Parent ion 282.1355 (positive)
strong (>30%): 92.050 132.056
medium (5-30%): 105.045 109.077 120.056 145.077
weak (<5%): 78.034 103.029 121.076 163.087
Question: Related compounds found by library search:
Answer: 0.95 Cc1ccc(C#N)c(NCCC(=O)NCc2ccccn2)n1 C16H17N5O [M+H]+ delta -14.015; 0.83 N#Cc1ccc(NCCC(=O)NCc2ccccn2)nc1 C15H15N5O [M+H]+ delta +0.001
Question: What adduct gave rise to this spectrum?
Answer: [M+H]+
Question: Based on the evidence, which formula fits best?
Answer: C15H15N5O
Question: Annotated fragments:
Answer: 145.077 C9H9N2+; 132.056 C7H6N3+; 120.056 C6H6N3+; 109.077 C6H9N2+; 105.045 C6H5N2+; 103.029 C6H3N2+; 92.050 C6H6N+; 78.034 C5H4N+
Question: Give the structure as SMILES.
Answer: N#Cc1cccnc1NCCC(=O)NCc1ccccn1
Question: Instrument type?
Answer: Bruker timsTOF Pro 2
Question: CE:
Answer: 40 eV
Question: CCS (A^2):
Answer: 164.9
